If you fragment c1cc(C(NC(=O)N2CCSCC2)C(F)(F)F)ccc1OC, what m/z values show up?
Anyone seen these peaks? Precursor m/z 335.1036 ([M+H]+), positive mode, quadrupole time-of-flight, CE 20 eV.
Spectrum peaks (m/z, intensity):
{"data": [[76.0221, 0.03], [104.0532, 1.00], [130.0327, 0.11], [189.0527, 0.33], [335.1037, 0.05]]}
CCS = 172.0
